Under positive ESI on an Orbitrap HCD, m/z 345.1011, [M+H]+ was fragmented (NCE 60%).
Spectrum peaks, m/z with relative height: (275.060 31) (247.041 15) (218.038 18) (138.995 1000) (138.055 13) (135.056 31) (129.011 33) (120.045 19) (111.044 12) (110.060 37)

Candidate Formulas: C18H17ClN2O3 (+3.1 ppm), C24H12N2O (-3.3 ppm), C9H22ClN6O2PS (-3.7 ppm), C15H21Cl2F3O (+4.8 ppm); 45 CHNOPSFCl formulas within 5 ppm
Formula: C18H17ClN2O3
Smiles: CC1(C)COc2cc(NC(=O)c3cccc(Cl)c3)ccc2NC1=O
